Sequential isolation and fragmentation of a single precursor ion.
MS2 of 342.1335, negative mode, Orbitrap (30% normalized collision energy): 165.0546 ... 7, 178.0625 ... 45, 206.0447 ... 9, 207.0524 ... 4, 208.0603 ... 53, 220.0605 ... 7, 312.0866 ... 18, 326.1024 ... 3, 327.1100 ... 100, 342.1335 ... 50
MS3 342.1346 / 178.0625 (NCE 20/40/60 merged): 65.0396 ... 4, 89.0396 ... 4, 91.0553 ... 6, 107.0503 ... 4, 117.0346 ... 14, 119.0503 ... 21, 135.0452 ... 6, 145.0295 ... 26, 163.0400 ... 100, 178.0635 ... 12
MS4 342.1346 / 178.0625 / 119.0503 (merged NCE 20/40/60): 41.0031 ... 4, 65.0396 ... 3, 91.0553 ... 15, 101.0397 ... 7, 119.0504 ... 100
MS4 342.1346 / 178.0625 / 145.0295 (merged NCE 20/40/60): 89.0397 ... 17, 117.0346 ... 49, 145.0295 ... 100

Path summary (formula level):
C19H20NO5-, minus C9H10NO2 gives C10H10O3-, minus C2H3O2 gives C8H7O-
C19H20NO5-, minus C9H10NO2 gives C10H10O3-, minus CH5O gives C9H5O2-
{"adduct": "[M-H]-", "formula": "C19H21NO5", "class": "Phenylpropanoids and polyketides > Cinnamic acids and derivatives", "smiles": "C(=CC(=O)NCCc1ccc(O)cc1)c1cc(OC)c(O)c(OC)c1", "name": "N-Trans-Sinapoyltyramine", "reported_from": "Raphanus sativus, Lindera glauca"}
